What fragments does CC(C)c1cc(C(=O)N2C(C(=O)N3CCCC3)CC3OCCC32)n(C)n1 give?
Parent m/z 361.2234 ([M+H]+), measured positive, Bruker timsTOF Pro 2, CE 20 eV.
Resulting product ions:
151.087 21
262.156 100
290.151 8
361.224 32
